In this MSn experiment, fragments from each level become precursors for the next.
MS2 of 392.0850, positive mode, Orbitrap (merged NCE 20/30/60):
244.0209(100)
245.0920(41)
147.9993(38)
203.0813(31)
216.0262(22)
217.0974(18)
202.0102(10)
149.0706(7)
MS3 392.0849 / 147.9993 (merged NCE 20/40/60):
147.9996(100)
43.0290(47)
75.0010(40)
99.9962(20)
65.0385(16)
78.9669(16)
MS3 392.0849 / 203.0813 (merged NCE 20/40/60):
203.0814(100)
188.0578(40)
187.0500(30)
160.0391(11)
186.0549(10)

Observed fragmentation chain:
C16H18N5O3S2+, minus C13H12N2O3 gives C3H6N3S2+
C16H18N5O3S2+, minus C5H7N3OS2 gives C11H11N2O2+
Adduct	[M+H]+
Formula	C16H17N5O3S2
Name	4-[3-(2-methoxyphenyl)-1,2,4-oxadiazol-5-yl]-N-[5-(methylsulfanyl)-1,3,4-thiadiazol-2-yl]butanamide
Smiles	c1(NC(=O)CCCc2nc(-c3ccccc3OC)no2)nnc(SC)s1
